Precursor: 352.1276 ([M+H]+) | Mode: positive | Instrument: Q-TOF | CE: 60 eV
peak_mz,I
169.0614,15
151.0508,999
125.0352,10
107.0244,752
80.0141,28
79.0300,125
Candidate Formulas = C13H18N7O3P (-1.6 ppm), C17H16F3N3O2 (+2.5 ppm), C11H18FN5O7 (+3.7 ppm), C22H16F3N (-9.0 ppm), C15H15F6N3 (+9.4 ppm); 77 CHNOPSFCl formulas within 10 ppm
Formula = C17H16F3N3O2
Precursor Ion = C17H17F3N3O2+
Groups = amide, benzene ring, imidazole, trifluoromethyl
Smiles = O=C(c1cn2c(n1)COCC2)N1CCc2cccc(C(F)(F)F)c2C1
